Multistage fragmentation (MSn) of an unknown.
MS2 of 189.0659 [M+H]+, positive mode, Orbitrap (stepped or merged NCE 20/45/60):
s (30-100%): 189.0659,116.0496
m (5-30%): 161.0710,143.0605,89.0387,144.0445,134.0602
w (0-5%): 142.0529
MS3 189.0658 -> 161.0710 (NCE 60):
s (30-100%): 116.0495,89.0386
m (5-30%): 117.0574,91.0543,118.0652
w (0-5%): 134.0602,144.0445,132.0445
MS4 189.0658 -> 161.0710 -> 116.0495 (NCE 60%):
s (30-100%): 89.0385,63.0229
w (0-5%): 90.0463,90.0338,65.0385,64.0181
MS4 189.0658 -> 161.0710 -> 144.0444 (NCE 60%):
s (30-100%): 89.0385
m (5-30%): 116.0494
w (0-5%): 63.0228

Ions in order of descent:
C10H9N2O2+ -(CO)-> C9H9N2O+ -(CH3NO)-> C8H6N+
C10H9N2O2+ -(CO)-> C9H9N2O+ -(H3N)-> C9H6NO+
1. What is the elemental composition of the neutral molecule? C10H8N2O2
2. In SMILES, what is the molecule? Nc1c(C(=O)O)ncc2ccccc12
